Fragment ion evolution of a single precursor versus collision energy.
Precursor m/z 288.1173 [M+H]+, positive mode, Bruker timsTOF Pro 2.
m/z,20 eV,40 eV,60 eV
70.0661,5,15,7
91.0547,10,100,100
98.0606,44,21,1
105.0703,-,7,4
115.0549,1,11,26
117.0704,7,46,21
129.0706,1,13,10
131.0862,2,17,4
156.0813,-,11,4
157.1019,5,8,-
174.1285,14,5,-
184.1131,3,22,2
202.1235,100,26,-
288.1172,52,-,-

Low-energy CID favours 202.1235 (C13H16NO+), whereas high-energy CID favours 91.0547 (C7H7+).
Fragment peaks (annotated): 202.1235 C13H16NO+, 184.1131 C13H14N+, 174.1285 C12H16N+, 156.0813 C11H10N+, 131.0862 C10H11+, 129.0706 C10H9+, 117.0704 C9H9+, 115.0549 C9H7+. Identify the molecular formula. C15H17N3OS. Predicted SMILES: O=C(c1cnns1)N1CCCC1CCc1ccccc1.
